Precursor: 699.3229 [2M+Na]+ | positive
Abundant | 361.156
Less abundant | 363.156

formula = C17H26N2O3S
instrument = Bruker timsTOF Pro 2
collision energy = 20/40/60 eV combined
ccs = 257.1
